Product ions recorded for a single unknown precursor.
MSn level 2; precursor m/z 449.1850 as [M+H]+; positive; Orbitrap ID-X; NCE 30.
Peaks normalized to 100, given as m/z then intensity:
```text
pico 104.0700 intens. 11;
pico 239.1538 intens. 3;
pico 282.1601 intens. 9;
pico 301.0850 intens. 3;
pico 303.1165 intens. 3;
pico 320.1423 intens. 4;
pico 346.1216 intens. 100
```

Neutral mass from [M+H]+: 449.1850 - 1.0073 = 448.1777 Da.
Mass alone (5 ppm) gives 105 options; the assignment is C21H28N4O5S, error -0.7 ppm, RDBE 10.
Formulas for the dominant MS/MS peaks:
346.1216 C17H20N3O3S+, loss of C4H9NO2
320.1423 C16H22N3O2S+, loss of C5H7NO3
303.1165 C16H19N2O2S+, loss of C5H10N2O3
282.1601 C17H20N3O+, loss of C4H9NO4S
104.0700 C4H10NO2+, loss of C17H19N3O3S
Fragments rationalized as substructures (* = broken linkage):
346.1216 *C(=O)NC1CCN(C2=NS(=O)(=O)C(c3ccc(C)cc3)=C2C)CC1
320.1423 *NC1CCN(C2=NS(=O)(=O)C(c3ccc(C)cc3)=C2C)CC1
303.1165 *C1CCN(C2=NS(=O)(=O)C(c3ccc(C)cc3)=C2C)CC1
104.0700 *NCC(=O)OCC
Compound: ETHYL N-({1-[4-METHYL-5-(4-METHYLPHENYL)-1,1-DIOXIDO-3-ISOTHIAZOLYL]-4-PIPERIDINYL}CARBAMOYL)GLYCINATE. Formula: C21H28N4O5S. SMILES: CCOC(=O)CNC(=O)NC1CCN(C2=NS(=O)(=O)C(c3ccc(C)cc3)=C2C)CC1.
